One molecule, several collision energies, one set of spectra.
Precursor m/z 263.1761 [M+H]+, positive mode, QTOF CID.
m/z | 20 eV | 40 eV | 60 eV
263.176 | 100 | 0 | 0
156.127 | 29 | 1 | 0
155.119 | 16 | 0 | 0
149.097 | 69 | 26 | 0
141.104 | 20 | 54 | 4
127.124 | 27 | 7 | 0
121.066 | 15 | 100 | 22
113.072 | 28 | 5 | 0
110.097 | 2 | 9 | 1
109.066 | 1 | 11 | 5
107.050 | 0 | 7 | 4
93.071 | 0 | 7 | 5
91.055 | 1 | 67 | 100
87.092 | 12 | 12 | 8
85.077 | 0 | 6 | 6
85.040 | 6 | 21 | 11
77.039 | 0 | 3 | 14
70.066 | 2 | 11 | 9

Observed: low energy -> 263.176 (C15H23N2O2+) base peak; high energy -> 91.055 (C7H7+) base peak.
Interpreted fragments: 156.127 C8H16N2O+; 155.119 C8H15N2O+; 149.097 C10H13O+; 141.104 C7H13N2O+; 127.124 C7H15N2+; 121.066 C8H9O+; 113.072 C5H9N2O+; 109.066 C7H9O+. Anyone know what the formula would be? C15H22N2O2. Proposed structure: CCC(Oc1cccc(C)c1)C(=O)N1CCC(N)C1.
